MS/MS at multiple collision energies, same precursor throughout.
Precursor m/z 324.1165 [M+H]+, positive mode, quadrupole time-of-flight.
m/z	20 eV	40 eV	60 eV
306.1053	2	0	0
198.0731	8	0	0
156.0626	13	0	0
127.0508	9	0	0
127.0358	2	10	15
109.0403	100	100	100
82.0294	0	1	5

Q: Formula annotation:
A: C15H15F2N3O3
Q: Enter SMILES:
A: Cn1cc(C(=O)N(CCC(=O)O)Cc2cccc(F)c2F)cn1
